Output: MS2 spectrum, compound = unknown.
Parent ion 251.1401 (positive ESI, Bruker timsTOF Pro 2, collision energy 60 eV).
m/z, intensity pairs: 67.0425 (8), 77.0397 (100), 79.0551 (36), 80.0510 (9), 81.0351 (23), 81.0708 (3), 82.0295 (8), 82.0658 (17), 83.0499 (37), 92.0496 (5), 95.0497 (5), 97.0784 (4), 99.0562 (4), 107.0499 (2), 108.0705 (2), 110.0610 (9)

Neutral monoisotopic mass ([M+H]+): 251.1401 - 1.0073 = 250.1328 Da
For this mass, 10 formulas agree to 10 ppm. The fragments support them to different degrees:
C10H19FN2O4 -0.2 ppm, 39%
C13H18N2O3 +4.3 ppm, 100%
C11H15FN6 -5.6 ppm, 91%
C7H19N6O2P +8.4 ppm, 61%
A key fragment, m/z 81.0351, matches C5H5O+ derived from C13H18N2O3 and has no counterpart in C11H15FN6.
Formula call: C13H18N2O3 | +4.3 ppm | RDBE 6
Annotated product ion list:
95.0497 C6H7O+, loss of C7H12N2O2
83.0499 C5H7O+, loss of C8H12N2O2
81.0351 C5H5O+, loss of C8H14N2O2
79.0551 C6H7+, loss of C7H12N2O3
77.0397 C6H5+, loss of C7H14N2O3
Answer: C13H18N2O3, C1CC(c2noc(C3CC4CCC3O4)n2)CCO1
